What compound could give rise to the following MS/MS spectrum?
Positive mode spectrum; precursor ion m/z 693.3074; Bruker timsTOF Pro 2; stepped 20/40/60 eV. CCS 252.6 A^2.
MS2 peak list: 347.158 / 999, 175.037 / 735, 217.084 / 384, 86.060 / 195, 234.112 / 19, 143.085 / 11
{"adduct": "[2M+H]+", "formula": "C16H21F3N2O3", "smiles": "O(c1ccc(CNC(=O)C2COCCN2)c(C(F)(F)F)c1)C(C)C"}
